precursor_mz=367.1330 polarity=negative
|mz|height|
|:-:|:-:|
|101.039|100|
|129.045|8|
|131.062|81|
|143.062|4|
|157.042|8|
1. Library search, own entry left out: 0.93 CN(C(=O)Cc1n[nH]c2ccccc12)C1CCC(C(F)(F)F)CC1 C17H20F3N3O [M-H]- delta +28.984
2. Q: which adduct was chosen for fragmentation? [M-H]-
3. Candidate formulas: C20H21ClN4O (-0.3 ppm), C12H25ClN6O3S (+1.5 ppm), C10H18F6N6O2 (+2.0 ppm); 99 CHNOPSFCl formulas within 10 ppm
4. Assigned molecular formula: C20H21ClN4O
5. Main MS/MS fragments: 143.062 C9H7N2-; 131.062 C8H7N2-; 129.045 C8H5N2-; 101.039 C8H5-
6. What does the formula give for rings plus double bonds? 12
7. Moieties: amide, aniline nitrogen, benzene ring, pyrazole, aryl chloride
8. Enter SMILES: O=C(Cc1n[nH]c2ccccc12)N1CCCN(c2ccccc2Cl)CC1
9. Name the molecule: 1-[4-(2-chlorophenyl)-1,4-diazepan-1-yl]-2-(1H-indazol-3-yl)ethan-1-one
10. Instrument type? Bruker timsTOF Pro 2
11. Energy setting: 60 eV
12. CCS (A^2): 201.9
